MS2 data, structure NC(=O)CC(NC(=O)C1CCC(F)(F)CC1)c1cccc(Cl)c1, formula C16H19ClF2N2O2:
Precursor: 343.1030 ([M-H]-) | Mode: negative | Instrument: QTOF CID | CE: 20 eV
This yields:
Tall, > 30 % at m/z 142.0674, 180.0225, 343.1032.
Medium, 5–30 % at m/z 162.0743, 323.0978.
CCS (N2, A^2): 178.8
